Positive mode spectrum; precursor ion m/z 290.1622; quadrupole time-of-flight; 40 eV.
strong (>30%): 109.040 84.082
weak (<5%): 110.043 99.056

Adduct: [M+H]+
Formula: C14H19N5O2
Smiles: Cc1c[nH]nc1C(=O)NC1CCCC1Oc1cnn(C)c1
Name: 4-methyl-N-[(1S,2R)-2-[(1-methyl-1H-pyrazol-4-yl)oxy]cyclopentyl]-1H-pyrazole-3-carboxamide
